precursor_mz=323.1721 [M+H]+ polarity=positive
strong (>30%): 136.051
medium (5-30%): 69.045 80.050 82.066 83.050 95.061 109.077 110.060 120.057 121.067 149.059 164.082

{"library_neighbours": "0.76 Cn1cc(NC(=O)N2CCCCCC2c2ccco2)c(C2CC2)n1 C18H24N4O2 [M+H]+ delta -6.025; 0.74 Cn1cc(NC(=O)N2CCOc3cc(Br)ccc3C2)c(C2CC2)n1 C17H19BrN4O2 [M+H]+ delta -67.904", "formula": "C15H22N4O4", "fragments": "136.051 C6H6N3O+, 110.060 C6H8NO+, 69.045 C3H5N2+", "groups": "carboxylic acid, methoxy, urea, pyrrolidine, pyrazole", "smiles": "c1c(NC(=O)N2CCC(COC)(C(=O)O)C2)c(C2CC2)nn1C", "instrument": "Bruker timsTOF Pro 2", "collision_energy": "60 eV", "ccs": "181.9"}
